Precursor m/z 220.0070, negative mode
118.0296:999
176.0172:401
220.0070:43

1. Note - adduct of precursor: [M-H]-
2. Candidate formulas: C10H7NO3S (-1.8 ppm), C5H8ClN5OS (+2.1 ppm), C5H7F4NO2S (+4.1 ppm); 7 CHNOPSFCl formulas within 5 ppm
3. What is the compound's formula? C10H7NO3S
4. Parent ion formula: C10H6NO3S-
5. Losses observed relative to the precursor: CO2 (carbon dioxide) to 176.0172
6. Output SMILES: O=C(O)c1csc(-c2ccc(O)cc2)n1
7. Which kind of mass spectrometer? Orbitrap ID-X
8. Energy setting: NCE 15%
